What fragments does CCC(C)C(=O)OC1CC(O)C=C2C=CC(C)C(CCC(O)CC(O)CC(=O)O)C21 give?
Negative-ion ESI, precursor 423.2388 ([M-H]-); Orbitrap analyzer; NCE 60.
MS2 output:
strong (>30%): 59.0133 101.0602
medium (5-30%): 85.0289
